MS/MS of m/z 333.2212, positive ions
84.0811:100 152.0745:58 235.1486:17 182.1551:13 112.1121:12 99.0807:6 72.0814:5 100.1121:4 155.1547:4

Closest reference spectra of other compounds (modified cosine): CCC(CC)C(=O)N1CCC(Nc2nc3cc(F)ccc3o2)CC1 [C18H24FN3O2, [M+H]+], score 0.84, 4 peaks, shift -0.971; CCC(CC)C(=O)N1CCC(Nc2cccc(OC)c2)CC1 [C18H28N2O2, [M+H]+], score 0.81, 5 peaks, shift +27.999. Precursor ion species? [M+H]+. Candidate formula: C16H32N2O3S. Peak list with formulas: 235.1486 C10H23N2O2S+, 152.0745 C5H14NO2S+, 84.0811 C5H10N+. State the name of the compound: 1-{4-[(2-methanesulfonyl-2-methylpropyl)amino]piperidin-1-yl}-3,3-dimethylbutan-1-one. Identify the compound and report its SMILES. CC(C)(C)CC(=O)N1CCC(NCC(C)(C)S(C)(=O)=O)CC1. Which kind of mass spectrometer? Bruker timsTOF Pro 2. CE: 40 eV. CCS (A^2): 180.5.
